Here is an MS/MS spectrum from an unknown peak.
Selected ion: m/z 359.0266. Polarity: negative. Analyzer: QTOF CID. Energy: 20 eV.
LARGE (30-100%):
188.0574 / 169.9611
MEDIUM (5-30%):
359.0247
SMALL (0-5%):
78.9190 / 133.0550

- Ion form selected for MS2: [M-H]-
- Give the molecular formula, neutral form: C14H13BrN6O
- Structure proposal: Cn1ncc2c(NCC(=O)Nc3ccccc3Br)ncnc21
- What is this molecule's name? N-(2-bromophenyl)-2-({1-methyl-1H-pyrazolo[3,4-d]pyrimidin-4-yl}amino)acetamide
